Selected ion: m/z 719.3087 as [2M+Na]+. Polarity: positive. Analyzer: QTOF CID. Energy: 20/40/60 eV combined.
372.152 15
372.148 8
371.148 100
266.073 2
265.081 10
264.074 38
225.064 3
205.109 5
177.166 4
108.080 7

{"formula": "C20H20N4O2", "groups": "amide, benzene ring, pyridine", "name": "N-(3-{[(1,5-dimethyl-1H-pyrrol-2-yl)methyl]carbamoyl}phenyl)pyridine-3-carboxamide", "smiles": "c1cc(C)n(C)c1CNC(=O)c1cccc(NC(=O)c2cccnc2)c1"}
